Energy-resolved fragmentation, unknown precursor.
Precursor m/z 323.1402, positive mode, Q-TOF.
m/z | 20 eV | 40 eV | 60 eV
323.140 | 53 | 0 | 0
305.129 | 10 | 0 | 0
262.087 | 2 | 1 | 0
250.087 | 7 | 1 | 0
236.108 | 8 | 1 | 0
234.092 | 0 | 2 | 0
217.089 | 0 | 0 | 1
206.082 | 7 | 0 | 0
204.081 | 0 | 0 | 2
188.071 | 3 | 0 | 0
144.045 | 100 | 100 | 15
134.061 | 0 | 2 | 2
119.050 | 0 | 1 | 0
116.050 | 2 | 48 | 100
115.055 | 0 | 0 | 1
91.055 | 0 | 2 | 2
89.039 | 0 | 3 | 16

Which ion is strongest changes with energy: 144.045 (C9H6NO+) at the low end, 116.050 (C8H6N+) at the high end.
1. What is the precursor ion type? [M+H]+
2. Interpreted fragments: 144.045 C9H6NO+, 116.050 C8H6N+, 89.039 C7H5+
3. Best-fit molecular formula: C19H18N2O3
4. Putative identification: 3-[4-(1H-indole-4-carbonyl)morpholin-2-yl]phenol
5. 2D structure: O=C(c1cccc2[nH]ccc12)N1CCOC(c2cccc(O)c2)C1
